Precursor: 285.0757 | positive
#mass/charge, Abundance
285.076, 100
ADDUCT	[M+H]+
NEUTRAL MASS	284.0685
CANDIDATE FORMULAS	C16H12O5 (-0.2 ppm), C11H13ClN4O3 (+2.8 ppm), C9H18ClN2O4P (-3.0 ppm), C11H12F4O4 (+4.4 ppm); 23 CHNOPSFCl formulas within 5 ppm
FORMULA	C16H12O5
INSTRUMENT	Orbitrap ID-X
COLLISION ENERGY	NCE 20%
